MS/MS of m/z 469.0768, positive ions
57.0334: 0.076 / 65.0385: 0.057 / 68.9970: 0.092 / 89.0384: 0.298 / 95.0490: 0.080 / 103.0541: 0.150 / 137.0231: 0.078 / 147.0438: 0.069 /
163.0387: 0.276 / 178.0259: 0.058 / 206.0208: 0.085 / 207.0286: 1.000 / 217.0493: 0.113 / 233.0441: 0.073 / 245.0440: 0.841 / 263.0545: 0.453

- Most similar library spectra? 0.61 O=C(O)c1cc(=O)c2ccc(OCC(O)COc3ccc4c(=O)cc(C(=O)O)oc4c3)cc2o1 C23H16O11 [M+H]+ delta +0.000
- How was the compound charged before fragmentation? [M+H]+
- Formula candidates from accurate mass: C23H16O11 (+0.6 ppm), C23H15F3N4S2 (+1.1 ppm), C26H6F2N8 (+2.5 ppm), C16H25Cl2F2O7P (+2.6 ppm), C20H21Cl2F3O5 (-4.9 ppm); 231 CHNOPSFCl formulas within 5 ppm
- Formula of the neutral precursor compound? C23H16O11
- Identify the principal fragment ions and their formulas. 263.0545 C13H11O6+; 245.0440 C13H9O5+; 207.0286 C10H7O5+
- What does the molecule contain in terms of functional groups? carboxylic acid; alcohol; benzene ring
- Structural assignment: O=c1cc(C(=O)O)oc2cccc(OCC(O)COc3cccc4oc(C(=O)O)cc(=O)c34)c12
- Title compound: cromolyn
- Instrument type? Orbitrap ID-X, MSn scans merged into one pseudo-MS2
- CE: NCE 20/30/40/60 merged
